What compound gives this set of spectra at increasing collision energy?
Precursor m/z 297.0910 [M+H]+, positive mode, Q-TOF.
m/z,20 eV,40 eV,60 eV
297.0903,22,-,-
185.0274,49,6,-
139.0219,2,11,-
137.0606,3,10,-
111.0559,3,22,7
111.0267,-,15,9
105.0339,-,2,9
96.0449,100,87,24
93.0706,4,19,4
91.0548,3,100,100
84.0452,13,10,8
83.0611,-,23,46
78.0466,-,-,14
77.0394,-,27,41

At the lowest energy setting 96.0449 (C5H6NO+) is the base peak; at the highest, 91.0548 (C7H7+) is.
Fragments: 185.0274 C8H9O3S+, 139.0219 C7H7OS+, 111.0559 C5H7N2O+, 111.0267 C6H7S+, 96.0449 C5H6NO+, 93.0706 C7H9+, 91.0548 C7H7+, 84.0452 C4H6NO+
Formula: C13H16N2O4S
Smiles: COc1ccc(C)cc1S(=O)(=O)NCc1ocnc1C
